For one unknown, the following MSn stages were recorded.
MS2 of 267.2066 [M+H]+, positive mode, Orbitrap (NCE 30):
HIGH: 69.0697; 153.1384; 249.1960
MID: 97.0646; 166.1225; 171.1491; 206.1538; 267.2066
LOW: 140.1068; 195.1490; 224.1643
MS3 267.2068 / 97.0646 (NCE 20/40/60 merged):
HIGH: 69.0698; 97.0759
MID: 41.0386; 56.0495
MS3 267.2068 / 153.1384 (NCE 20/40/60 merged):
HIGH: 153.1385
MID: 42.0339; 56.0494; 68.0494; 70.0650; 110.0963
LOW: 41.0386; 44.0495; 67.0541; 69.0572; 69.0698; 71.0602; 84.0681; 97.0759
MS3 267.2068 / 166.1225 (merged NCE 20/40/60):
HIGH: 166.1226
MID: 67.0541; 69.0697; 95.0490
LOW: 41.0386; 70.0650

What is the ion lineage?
C15H27N2O2+, minus C9H18N2O gives C6H9O+
C15H27N2O2+, minus C6H10O2 gives C9H17N2+
C15H27N2O2+, minus C5H11NO gives C10H16NO+
Q: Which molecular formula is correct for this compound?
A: C15H26N2O2
Q: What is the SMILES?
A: O=C(C1CCCC1)N1CCN(CC(O)C2CC2)CC1
